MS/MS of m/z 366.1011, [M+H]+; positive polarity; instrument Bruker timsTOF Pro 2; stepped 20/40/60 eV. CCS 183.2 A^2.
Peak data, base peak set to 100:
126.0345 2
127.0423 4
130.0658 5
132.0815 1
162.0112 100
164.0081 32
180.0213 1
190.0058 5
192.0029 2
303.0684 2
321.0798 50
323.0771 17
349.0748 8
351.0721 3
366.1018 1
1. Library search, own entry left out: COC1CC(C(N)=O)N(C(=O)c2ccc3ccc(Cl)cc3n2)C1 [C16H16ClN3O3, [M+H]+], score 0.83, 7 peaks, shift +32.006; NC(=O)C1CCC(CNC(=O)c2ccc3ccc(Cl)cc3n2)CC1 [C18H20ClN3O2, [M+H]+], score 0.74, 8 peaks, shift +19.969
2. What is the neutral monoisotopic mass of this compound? 365.0931
3. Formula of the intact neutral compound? C20H16ClN3O2
4. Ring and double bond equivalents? 14
5. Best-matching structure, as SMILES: NC(=O)C1Cc2ccccc2CN1C(=O)c1ccc2ccc(Cl)cc2n1
6. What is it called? (3S)-2-(7-chloroquinoline-2-carbonyl)-1,2,3,4-tetrahydroisoquinoline-3-carboxamide
